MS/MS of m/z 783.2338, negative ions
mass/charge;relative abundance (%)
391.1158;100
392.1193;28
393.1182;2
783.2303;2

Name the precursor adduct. [2M-H]-. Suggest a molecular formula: C19H24N2O3S2. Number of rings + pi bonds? 9. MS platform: Bruker timsTOF Pro 2. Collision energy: 20 eV. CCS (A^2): 274.2.
